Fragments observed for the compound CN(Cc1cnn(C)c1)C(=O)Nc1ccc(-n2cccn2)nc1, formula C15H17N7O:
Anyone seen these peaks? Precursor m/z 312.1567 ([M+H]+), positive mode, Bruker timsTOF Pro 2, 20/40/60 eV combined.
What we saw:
- BIG PEAKS (> 30 %): 187.0618 [C9H7N4O+]
- MID-SIZE PEAKS (5–30 %): 312.1568 [C15H18N7O+], 160.0515 [C8H6N3O+], 158.0477, 133.0402 [C7H5N2O+], 126.1030 [C6H12N3+], 119.0243 [C6H3N2O+], 117.0576, 95.0606 [C5H7N2+], 91.0292 [C5H3N2+]
- SMALL PEAKS (≤ 5 %): 159.0545, 131.0603, 116.0498, 104.0496
